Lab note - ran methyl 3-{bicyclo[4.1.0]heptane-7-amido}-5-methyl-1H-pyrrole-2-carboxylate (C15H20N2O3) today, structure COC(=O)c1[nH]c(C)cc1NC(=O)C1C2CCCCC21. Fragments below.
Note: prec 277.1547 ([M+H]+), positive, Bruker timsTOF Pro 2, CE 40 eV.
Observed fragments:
MZ:
95.0858 123.0809 79.0546 81.0336 67.0545 93.0704 77.0387 81.0703 165.0670 123.0556 105.0704 147.0556 65.0389
relative abundance:
100 66 44 33 23 15 11 10 9 8 7 4 3
Collision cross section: 169.6
